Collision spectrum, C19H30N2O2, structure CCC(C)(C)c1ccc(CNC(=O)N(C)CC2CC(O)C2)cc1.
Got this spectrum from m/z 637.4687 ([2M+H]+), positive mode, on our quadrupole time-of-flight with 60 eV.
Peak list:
67.053 (47), 98.098 (285), 116.107 (999), 117.103 (55), 161.136 (487)
CCS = 268.2
